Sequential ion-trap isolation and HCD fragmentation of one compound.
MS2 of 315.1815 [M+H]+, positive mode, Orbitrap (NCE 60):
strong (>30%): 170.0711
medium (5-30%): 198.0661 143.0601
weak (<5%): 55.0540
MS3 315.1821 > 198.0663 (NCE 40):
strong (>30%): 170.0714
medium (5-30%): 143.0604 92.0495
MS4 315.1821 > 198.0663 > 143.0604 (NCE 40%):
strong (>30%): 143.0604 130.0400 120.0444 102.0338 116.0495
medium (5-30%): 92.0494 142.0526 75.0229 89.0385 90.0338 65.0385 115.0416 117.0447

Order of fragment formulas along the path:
C17H23N4O2+ -(C6H15NO)-> C11H8N3O+ -(C2HNO)-> C9H7N2+
formula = C17H22N4O2
smiles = CCC(C)C(CO)NC(=O)c1cccc(Nc2ncccn2)c1
